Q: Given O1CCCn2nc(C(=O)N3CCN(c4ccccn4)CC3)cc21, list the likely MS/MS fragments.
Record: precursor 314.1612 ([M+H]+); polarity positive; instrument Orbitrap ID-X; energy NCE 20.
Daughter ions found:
Ion m/z | 314.161 | 169.061 | 194.092 | 151.050
Relative | 100 | 16 | 14 | 11
annotation | C16H20N5O2+ | - | C9H12N3O2+ | C7H7N2O2+
